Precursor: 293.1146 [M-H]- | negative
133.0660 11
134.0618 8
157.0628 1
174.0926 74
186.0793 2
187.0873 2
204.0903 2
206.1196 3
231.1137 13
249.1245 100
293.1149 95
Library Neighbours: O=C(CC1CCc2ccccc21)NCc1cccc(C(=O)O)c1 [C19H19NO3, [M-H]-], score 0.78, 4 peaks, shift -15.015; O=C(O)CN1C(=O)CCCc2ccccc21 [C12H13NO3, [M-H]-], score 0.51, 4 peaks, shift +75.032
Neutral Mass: 294.1216
Formula: C14H18N2O5
Fragments: 249.1245 C13H17N2O3-, 231.1137 C13H15N2O2-, 174.0926 C11H12NO-, 134.0618 C8H8NO-
Smiles: COCC(C)(NC(=O)c1ccc(C)c(C(=O)O)c1)C(N)=O
Instrument: Bruker timsTOF Pro 2
Collision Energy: 20 eV
Ccs: 175.3
